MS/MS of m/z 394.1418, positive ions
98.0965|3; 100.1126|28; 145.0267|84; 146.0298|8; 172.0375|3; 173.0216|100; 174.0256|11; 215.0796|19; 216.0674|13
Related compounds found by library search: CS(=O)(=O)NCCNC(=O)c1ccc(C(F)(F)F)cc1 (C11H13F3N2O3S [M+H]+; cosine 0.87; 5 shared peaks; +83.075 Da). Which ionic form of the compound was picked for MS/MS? [M+H]+. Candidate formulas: C16H22F3N3O3S (+2.9 ppm), C26H19NO3 (-5.0 ppm), C14H21F6N3OS (+9.1 ppm); 133 CHNOPSFCl formulas within 10 ppm. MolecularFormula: C16H22F3N3O3S. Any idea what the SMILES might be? CC1CCN(S(=O)(=O)NCCNC(=O)c2ccc(C(F)(F)F)cc2)CC1. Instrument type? Bruker timsTOF Pro 2. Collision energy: 60 eV. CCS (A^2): 186.3.
